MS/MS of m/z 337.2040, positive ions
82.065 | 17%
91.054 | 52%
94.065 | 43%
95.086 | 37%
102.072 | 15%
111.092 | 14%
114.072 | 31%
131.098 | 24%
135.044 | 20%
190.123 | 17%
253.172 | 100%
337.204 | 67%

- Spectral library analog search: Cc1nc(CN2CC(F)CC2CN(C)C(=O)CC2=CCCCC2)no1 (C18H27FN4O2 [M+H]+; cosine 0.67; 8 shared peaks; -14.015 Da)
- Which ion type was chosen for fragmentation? [M+H]+
- Composition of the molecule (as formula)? C17H25FN4O2
- Which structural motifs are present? amide, tertiary amine, pyrrolidine
- Translate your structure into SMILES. Cc1nc(CN2CC(F)CC2CNC(=O)CC2=CCCCC2)no1
- Instrument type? Bruker timsTOF Pro 2
- CE: stepped 20/40/60 eV
- Collision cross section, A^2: 182.3
